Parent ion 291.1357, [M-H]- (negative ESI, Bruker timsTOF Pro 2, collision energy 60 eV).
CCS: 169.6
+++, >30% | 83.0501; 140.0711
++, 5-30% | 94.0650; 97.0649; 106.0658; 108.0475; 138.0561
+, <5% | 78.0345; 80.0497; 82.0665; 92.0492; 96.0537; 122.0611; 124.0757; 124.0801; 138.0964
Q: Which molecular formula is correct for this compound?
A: C15H20N2O4
Q: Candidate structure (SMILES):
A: Cc1noc(C)c1CCC(=O)NC1CC(C(=O)O)C2CC12
